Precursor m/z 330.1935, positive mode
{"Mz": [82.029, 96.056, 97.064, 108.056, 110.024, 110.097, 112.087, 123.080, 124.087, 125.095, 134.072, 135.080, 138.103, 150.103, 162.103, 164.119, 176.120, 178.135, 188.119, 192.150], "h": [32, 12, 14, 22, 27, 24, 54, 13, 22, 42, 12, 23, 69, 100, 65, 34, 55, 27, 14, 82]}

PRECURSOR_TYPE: [M+H]+
Predicted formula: C17H23N5O2
Elemental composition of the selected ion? C17H24N5O2+
What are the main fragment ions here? 192.150 C11H18N3+; 176.120 C10H14N3+; 162.103 C9H12N3+; 150.103 C8H12N3+; 138.103 C7H12N3+
The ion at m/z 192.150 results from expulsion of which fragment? C6H6N2O2
SMILES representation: CC(C)c1n[nH]c(C2CN(C(=O)Cc3ccon3)CC2C2CC2)n1
Which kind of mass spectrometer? Bruker timsTOF Pro 2
Which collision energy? 60 eV
Collision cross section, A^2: 174.1
